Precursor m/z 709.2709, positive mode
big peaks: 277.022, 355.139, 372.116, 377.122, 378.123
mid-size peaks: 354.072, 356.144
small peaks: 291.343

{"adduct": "[2M+H]+", "formula": "C16H17F3N4O2", "instrument": "Bruker timsTOF Pro 2", "collision_energy": "stepped 20/40/60 eV", "ccs": "236.9"}
